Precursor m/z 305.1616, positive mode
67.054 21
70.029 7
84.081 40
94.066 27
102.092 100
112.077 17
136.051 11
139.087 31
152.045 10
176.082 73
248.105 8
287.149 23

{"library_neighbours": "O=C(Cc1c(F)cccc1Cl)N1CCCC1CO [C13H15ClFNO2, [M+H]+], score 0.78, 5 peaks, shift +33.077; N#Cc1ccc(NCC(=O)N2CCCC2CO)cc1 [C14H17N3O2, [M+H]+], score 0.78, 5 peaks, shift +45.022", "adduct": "[M+H]+", "formula": "C15H20N4O3", "fragments": "287.149 C15H19N4O2+; 176.082 C9H10N3O+; 139.087 C7H11N2O+; 112.077 C6H10NO+; 102.092 C5H12NO+; 94.066 C6H8N+; 84.081 C5H10N+; 67.054 C5H7+", "neutral_losses": "H2O (water) to 287.149", "smiles": "CC1CN(C(=O)Cc2noc(C3(C#N)CCCC3)n2)CCO1", "instrument": "Bruker timsTOF Pro 2", "collision_energy": "40 eV", "ccs": "178.1"}
